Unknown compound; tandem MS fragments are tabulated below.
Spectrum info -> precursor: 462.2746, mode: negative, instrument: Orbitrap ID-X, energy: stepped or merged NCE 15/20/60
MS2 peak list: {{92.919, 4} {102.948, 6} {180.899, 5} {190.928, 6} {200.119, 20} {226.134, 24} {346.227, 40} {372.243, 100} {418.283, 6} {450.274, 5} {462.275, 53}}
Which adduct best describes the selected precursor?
[M-H]-
What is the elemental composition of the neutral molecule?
C28H37N3O3
Substructures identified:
carboxylic acid; tertiary amine; benzene ring; piperidine; imidazole
SMILES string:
CCOCCn1c(C2CCN(CCc3ccc(C(C)(C)C(=O)O)cc3)CC2)nc2ccccc21
What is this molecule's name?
Bilastine
